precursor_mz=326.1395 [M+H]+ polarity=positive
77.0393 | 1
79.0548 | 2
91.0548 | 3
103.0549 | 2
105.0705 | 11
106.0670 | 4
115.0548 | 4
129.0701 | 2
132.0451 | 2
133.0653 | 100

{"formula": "C19H19NO4", "fragments": "133.0653 C9H9O+, 115.0548 C9H7+, 106.0670 C7H8N+, 105.0705 C8H9+", "smiles": "O=C(O)Cc1ccccc1NC(=O)CC1OCCc2ccccc21", "instrument": "Bruker timsTOF Pro 2", "collision_energy": "40 eV", "ccs": "172.6"}
